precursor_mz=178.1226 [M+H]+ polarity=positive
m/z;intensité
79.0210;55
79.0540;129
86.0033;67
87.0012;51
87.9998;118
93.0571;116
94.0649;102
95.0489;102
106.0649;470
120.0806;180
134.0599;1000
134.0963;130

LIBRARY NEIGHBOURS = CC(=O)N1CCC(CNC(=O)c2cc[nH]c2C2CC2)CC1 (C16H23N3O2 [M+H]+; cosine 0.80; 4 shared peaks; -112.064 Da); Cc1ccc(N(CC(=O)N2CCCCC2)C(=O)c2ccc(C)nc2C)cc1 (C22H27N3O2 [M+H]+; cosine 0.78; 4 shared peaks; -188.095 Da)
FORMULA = C11H15NO
FRAGMENTS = 134.0963 C9H12N+, 134.0599 C8H8NO+, 120.0806 C8H10N+, 106.0649 C7H8N+, 94.0649 C6H8N+, 93.0571 C6H7N+, 79.0540 C6H7+
RDBE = 5
GROUPS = aldehyde; aniline nitrogen; benzene ring
SMILES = CCN(CC)c1ccc(C=O)cc1
NAME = 4-(Diethylamino)benzaldehyde
INSTRUMENT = Orbitrap ID-X
COLLISION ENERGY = NCE 60%
